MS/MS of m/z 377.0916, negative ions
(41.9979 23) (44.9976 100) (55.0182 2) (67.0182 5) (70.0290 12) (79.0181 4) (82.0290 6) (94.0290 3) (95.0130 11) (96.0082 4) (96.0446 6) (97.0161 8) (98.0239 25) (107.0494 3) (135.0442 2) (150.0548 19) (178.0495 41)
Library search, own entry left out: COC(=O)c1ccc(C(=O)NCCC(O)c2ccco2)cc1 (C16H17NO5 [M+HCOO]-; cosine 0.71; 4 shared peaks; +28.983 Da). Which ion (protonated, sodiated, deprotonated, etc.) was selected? [M+HCOO]-. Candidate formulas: C10H17ClN8OS (-0.2 ppm), C10H16F4N4O2S (+1.2 ppm), C17H17ClN2O3 (+1.9 ppm), C11H19ClF2N2O5 (-5.0 ppm); 38 CHNOPSFCl formulas within 5 ppm. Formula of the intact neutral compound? C17H17ClN2O3. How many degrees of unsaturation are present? 10. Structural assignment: Cc1ccc(N2CC(C(=O)NCc3ccco3)CC2=O)cc1Cl. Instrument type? Orbitrap ID-X. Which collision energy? NCE 60.
